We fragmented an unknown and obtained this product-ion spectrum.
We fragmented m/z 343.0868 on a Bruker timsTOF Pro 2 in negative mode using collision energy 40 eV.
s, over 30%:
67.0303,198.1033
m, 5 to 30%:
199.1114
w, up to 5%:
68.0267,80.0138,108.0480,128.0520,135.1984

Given [M-H]-, one obtains M = 343.0868 + 1.0073 = 344.0941 Da.
Mass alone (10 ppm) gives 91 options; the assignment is C16H16N4O3S, error -0.7 ppm, RDBE 11.
Proposed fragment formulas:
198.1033 C12H12N3-, loss of C4H3NO3S
80.0138 C4H2NO-, loss of C12H13N3O2S
67.0303 C3H3N2-, loss of C13H12N2O3S
Fragment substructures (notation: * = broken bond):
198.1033 *N1CC(n2ccnc2)Cc2ccccc21
80.0138 *Cc1ccon1
67.0303 *n1ccnc1
Here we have 3-(1H-imidazol-1-yl)-1-[(1,2-oxazol-3-yl)methanesulfonyl]-1,2,3,4-tetrahydroquinoline, C16H16N4O3S, whose SMILES is O=S(=O)(Cc1ccon1)N1CC(n2ccnc2)Cc2ccccc21.
